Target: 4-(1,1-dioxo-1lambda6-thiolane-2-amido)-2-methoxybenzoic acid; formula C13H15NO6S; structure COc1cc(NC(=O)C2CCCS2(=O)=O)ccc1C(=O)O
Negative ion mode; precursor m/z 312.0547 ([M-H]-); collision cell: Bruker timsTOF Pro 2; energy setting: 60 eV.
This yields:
# tall, > 30 %
90.985 [C2H3O2S-]
# medium, 5–30 %
107.037, 63.961 [O2S-]
# short, ≤ 5 %
119.017 [C4H7O2S-], 122.060 [C7H8NO-], 134.023 [C7H4NO2-], 160.040 [C9H6NO2-], 64.970 [HO2S-]
